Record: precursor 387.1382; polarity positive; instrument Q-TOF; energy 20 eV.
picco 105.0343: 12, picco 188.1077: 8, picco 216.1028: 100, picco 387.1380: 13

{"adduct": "[M+H]+", "candidate_formulas": "C20H22N2O4S (+2.3 ppm), C17H21ClF2N4O2 (-3.1 ppm), C21H15FN6O (+4.6 ppm), C18H22N6S2 (-9.9 ppm); 140 CHNOPSFCl formulas within 10 ppm", "formula": "C20H22N2O4S", "diagnostic_ions": "105.0343 = benzoyl", "smiles": "CS(=O)(=O)c1ccccc1NC(=O)C1CCCN(C(=O)c2ccccc2)C1", "name": "1-benzoyl-N-(2-methanesulfonylphenyl)piperidine-3-carboxamide"}
